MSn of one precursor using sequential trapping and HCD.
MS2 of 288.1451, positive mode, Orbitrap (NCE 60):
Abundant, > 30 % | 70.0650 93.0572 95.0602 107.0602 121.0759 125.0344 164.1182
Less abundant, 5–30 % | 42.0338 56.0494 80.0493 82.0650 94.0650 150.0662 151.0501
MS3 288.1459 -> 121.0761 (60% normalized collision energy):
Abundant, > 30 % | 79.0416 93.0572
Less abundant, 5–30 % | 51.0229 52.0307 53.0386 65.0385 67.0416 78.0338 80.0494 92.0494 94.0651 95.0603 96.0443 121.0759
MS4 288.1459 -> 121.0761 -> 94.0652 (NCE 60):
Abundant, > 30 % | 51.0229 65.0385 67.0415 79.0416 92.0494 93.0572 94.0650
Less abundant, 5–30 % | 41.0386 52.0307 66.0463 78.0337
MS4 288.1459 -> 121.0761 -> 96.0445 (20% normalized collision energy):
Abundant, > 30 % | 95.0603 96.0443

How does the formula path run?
C14H18N5O2+ -(C7H9N3O2)-> C7H9N2+ -(CHN)-> C6H8N+
Adduct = [M+H]+
Formula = C14H17N5O2
Smiles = Cn1c(C(=O)N2CCN(c3ccncc3)CC2)c[nH]c1=O
